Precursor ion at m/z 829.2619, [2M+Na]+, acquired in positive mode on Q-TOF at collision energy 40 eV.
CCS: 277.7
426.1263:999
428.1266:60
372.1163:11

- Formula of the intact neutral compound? C20H22FN3O3S
- Parent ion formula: C40H44F2N6NaO6S2+
